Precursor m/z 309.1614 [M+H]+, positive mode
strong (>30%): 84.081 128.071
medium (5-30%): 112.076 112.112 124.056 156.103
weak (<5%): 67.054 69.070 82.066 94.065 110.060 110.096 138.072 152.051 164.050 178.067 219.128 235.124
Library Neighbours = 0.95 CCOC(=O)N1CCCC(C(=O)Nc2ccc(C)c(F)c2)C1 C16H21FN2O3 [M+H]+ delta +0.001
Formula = C16H21FN2O3
Precursor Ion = C16H22FN2O3+
Fragments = 128.071 C6H10NO2+, 112.076 C6H10NO+, 84.081 C5H10N+
Smiles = CCOC(=O)N1CCCC(C(=O)Nc2ccc(C)cc2F)C1
Instrument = Bruker timsTOF Pro 2
Collision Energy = 40 eV
Ccs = 171.4
